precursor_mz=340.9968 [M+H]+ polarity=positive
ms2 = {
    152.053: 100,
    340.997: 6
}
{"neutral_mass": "339.9881", "formula": "C13H13BrN2O2S", "precursor_ion": "C13H14BrN2O2S+", "fragments": "152.053 C8H10NS+", "smiles": "O=C(NC1(c2nccs2)CCCC1)c1ccc(Br)o1", "instrument": "Bruker timsTOF Pro 2", "collision_energy": "20 eV", "ccs": "166.8"}
